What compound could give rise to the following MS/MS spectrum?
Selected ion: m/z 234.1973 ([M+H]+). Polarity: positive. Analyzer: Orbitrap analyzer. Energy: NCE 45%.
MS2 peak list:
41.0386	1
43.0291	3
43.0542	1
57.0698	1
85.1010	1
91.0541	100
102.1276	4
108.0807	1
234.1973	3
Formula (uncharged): C14H23N3
Structure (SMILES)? CCCCCCNC(N)=NCc1ccccc1
Best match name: 1-Benzyl-3-hexylguanidine
